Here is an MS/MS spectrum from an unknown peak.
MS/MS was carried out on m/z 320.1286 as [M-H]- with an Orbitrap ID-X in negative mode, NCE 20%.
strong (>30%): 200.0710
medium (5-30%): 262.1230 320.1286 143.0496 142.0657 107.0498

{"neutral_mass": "321.1365", "precursor_ion": "C20H18NO3-", "fragments": "200.0710 C12H10NO2-; 143.0496 C10H7O-; 142.0657 C10H8N-", "formula": "C20H19NO3", "rdbe": "12", "groups": "amide; phenol; benzene ring", "name": "N-[2-(3-hydroxyphenyl)ethyl]-2-(naphthalen-2-yloxy)acetamide", "smiles": "c1c(OCC(=O)NCCc2cccc(O)c2)ccc2ccccc12"}
